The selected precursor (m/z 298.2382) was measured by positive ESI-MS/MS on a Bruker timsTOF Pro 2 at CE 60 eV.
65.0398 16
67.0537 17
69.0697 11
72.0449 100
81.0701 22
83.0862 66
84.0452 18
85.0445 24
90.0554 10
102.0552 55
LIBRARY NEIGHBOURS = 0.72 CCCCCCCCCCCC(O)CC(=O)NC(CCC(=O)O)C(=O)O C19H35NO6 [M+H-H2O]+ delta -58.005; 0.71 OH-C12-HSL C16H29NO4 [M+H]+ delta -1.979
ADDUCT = [M+H]+
CANDIDATE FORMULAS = C17H31NO3 (+1.8 ppm), C15H28FN5 (-6.6 ppm), C10H28FN7O2 (+7.0 ppm)
FORMULA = C17H31NO3
FRAGMENTS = 102.0552 C4H8NO2+; 84.0452 C4H6NO+; 83.0862 C6H11+; 81.0701 C6H9+; 72.0449 C3H6NO+; 69.0697 C5H9+; 67.0537 C5H7+; 65.0398 C5H5+
SMILES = CC1CCCC(C(C)NC(=O)CCOC2CCOCC2)C1
